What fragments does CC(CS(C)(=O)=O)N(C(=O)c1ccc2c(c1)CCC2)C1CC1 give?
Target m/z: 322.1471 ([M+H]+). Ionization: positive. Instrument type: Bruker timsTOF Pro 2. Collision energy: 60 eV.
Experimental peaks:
- (91.055, 0.395)
- (115.055, 1.000)
- (117.071, 0.916)
- (145.066, 0.670)
